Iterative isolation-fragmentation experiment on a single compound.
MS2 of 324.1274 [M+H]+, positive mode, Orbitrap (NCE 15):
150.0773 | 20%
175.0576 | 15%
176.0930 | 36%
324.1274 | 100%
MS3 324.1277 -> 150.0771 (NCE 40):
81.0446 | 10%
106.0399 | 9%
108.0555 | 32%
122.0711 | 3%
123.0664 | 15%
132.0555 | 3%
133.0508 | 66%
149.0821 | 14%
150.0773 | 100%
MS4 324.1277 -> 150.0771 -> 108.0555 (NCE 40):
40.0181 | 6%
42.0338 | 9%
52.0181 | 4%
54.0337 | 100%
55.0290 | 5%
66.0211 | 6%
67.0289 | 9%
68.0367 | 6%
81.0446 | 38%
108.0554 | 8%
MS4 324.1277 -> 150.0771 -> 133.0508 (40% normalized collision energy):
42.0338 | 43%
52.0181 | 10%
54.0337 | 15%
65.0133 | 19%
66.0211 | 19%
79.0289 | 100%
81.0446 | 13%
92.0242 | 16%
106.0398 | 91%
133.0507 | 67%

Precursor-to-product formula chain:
C17H18N5S+ -(C11H10S)-> C6H8N5+ -(CH2N2)-> C5H6N3+
C17H18N5S+ -(C11H10S)-> C6H8N5+ -(H3N)-> C6H5N4+
What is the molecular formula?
C17H17N5S
Structure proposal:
CC(Cc1csc2ccccc12)Nc1ncnc2c1ncn2C
